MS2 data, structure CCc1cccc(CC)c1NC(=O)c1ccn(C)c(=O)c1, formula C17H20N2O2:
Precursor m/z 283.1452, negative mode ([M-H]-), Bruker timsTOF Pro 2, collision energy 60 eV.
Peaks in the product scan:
- 80.051 | 100 C5H6N-
- 108.045 | 25 C6H6NO-
- 158.060 | 12 C10H8NO-
- 78.035 | 4 C5H4N-
- 159.069 | 2 C10H9NO-
- 93.021 | 2 C5H3NO-
- 103.057 | 2 C8H7-
